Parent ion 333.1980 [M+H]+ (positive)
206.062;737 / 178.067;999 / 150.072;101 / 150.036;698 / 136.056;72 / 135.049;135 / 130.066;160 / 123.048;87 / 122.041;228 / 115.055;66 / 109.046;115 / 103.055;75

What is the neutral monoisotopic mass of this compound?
332.1900
Formulas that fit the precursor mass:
C19H25FN2O2 (+2.2 ppm), C12H22F2N8O (+6.8 ppm), C14H23F3N6 (-8.7 ppm); 27 CHNOPSFCl formulas within 10 ppm
Molecular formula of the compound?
C19H25FN2O2
Unsaturation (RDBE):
8
Which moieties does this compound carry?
amide, lactam, benzene ring, aryl fluoride
Inferred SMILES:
CCC1CCCCCN1C(=O)c1cc(N2CCCC2=O)ccc1F
MS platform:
Bruker timsTOF Pro 2
CE:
60 eV
Collision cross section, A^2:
176.9
